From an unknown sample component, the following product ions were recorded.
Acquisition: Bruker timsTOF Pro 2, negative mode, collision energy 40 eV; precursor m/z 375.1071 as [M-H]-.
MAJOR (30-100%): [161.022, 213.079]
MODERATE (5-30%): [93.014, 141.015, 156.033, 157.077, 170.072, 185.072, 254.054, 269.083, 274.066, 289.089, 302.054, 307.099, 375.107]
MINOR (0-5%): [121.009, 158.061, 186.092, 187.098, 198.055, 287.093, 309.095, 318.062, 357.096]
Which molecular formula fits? C18H15F3N4O2. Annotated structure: CCc1n[nH]c(-c2ccccc2NC(=O)c2ccc(OC(F)F)c(F)c2)n1. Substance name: 4-(difluoromethoxy)-N-[2-(3-ethyl-1H-1,2,4-triazol-5-yl)phenyl]-3-fluorobenzamide.
